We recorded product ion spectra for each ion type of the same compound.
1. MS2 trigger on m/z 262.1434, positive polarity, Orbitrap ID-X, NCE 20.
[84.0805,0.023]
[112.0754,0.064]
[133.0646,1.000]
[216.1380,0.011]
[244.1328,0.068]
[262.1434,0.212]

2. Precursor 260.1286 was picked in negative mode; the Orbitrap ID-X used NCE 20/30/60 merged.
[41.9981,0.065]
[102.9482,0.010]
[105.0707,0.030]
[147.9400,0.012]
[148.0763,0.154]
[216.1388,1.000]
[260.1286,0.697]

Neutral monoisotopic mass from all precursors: 261.1361 from 262.1434 as [M+H]+, 261.1359 from 260.1286 as [M-H]-.
formula: C15H19NO3
fragments: from the [M-H]- precursor, 216.1388 C14H18NO-, 148.0763 C9H10NO-, 41.9981 CNO-
smiles: Cc1cc(C)cc(C(=O)N2CCCC(C(=O)O)C2)c1
